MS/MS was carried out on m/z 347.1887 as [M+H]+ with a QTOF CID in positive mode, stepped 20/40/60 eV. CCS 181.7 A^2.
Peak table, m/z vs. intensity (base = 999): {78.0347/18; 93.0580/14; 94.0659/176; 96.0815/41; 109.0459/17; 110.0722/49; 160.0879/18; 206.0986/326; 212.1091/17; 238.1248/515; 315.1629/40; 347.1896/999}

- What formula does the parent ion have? C18H24FN4O2+
- Major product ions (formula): 238.1248 C13H17FNO2+, 206.0986 C12H13FNO+, 96.0815 C6H10N+
- What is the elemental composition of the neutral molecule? C18H23FN4O2
- Unsaturation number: 9
- Which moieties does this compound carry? methoxy, tertiary amine, benzene ring, pyrrolidine, aryl fluoride
- SMILES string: COC1CC(c2nc(C3CC3)n[nH]2)N(CCOc2ccc(F)cc2)C1
